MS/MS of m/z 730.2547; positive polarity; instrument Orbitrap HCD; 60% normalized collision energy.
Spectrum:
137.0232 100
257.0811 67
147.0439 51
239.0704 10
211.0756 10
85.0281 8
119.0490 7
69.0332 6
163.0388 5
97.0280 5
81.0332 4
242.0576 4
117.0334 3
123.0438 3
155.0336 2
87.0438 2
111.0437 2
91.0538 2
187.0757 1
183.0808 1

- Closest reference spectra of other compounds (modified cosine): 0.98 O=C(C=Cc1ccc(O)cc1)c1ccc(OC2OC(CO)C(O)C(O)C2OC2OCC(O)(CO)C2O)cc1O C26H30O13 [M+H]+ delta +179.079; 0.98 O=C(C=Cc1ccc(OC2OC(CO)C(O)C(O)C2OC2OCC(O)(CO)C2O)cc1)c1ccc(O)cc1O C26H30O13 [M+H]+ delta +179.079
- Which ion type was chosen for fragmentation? [M+NH4]+
- So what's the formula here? C32H40O18
- Structure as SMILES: O=C1CC(c2ccc(OC3OC(CO)C(O)C(O)C3OC3OCC(O)(CO)C3O)cc2)Oc2cc(OC3OC(CO)C(O)C(O)C3O)ccc21
- Substance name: Glucoquiritin apioside
